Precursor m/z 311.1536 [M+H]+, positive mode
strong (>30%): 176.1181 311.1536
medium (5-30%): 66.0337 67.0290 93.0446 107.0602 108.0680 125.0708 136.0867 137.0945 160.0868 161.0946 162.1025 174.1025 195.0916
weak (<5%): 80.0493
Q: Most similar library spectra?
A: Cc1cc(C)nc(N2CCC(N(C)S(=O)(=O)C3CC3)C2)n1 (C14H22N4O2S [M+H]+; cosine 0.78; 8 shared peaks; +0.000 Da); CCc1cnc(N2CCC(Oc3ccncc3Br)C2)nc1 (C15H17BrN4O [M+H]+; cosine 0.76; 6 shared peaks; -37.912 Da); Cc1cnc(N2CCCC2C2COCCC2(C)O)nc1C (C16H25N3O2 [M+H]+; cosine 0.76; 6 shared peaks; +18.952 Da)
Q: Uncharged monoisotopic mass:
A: 310.1470
Q: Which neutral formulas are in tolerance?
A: C14H22N4O2S (-0.1 ppm), C22H18N2 (-2.2 ppm), C11H23FN4O3S (-3.8 ppm), C13H26O6S (+4.2 ppm); 14 CHNOPSFCl formulas within 5 ppm
Q: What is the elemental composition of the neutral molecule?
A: C22H18N2
Q: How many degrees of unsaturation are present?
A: 15
Q: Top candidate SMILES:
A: c1ccc(C2=NN(c3ccccc3)C3c4ccccc4CC23)cc1
Q: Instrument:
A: Orbitrap ID-X, MSn scans merged into one pseudo-MS2
Q: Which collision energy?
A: stepped or merged NCE 20/40/45/60
